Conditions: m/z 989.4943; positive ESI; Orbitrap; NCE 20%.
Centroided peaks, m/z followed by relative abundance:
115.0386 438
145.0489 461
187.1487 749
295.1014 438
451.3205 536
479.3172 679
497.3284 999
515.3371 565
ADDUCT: [M+H]+
PRECURSOR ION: C48H77O21+
FORMULA: C48H76O21
RDBE: 11
NP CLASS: Terpenoids / Triterpenoids
SMILES: C12(C)CCC3(C(=O)OC4OC(CO)C(O)C(O)C4O)CCC(C)(C(=O)OC)CC3C1=CCC1C3(C)CC(O)C(OC4OCC(OC5OC(CO)C(O)C(O)C5O)C(O)C4O)C(C)(CO)C3CCC12C
NAME: Esculentoside H
